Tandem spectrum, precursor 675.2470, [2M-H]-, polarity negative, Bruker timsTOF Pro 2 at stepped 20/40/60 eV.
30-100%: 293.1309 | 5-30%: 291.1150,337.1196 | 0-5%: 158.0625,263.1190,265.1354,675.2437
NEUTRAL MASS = 338.1267
FORMULA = C19H18N2O4
FRAGMENTS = 337.1196 C19H17N2O4-; 293.1309 C18H17N2O2-; 291.1150 C18H15N2O2-
RDBE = 12
SMILES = CN1C(=O)CCc2cc(C(=O)Nc3cccc(CC(=O)O)c3)ccc21
